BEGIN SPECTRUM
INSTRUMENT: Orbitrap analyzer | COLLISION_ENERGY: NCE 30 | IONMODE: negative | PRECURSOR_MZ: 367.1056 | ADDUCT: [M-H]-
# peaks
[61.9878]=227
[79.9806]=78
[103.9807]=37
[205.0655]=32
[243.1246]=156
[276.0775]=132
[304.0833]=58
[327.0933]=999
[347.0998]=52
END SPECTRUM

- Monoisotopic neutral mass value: 368.1130
- Formula, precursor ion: C13H18F3N4O3S-
- What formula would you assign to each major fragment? 347.0998 C13H17F2N4O3S-, 327.0933 C13H16FN4O3S-, 205.0655 C7H13N2O3S-, 103.9807 C2H2NO2S-, 79.9806 H2NO2S-
- Interpret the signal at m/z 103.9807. C2H2NO2S-
- Which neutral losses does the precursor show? FH (hydrogen fluoride) to 347.0998
- What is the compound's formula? C13H19F3N4O3S
- Total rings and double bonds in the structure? 5
- Which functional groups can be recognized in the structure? amide, sulfonamide, piperidine, pyrazole, trifluoromethyl
- Structure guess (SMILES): Cc1nn(CC(F)(F)F)cc1C(=O)N1CCCC(CS(N)(=O)=O)C1
